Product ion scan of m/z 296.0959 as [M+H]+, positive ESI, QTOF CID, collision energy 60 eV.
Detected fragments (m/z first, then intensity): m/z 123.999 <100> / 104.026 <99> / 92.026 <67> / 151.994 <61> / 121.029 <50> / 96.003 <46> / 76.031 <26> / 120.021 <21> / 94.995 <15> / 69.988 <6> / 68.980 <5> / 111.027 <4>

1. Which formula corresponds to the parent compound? C14H17NO4S
2. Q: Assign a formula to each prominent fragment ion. 123.999 C6H4OS+, 104.026 C7H4O+, 92.026 C6H4O+
3. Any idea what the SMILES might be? CS(=O)c1ccc(C(=O)N2CCC(C)(C(=O)O)C2)cc1
4. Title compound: 1-(4-methanesulfinylbenzoyl)-3-methylpyrrolidine-3-carboxylic acid
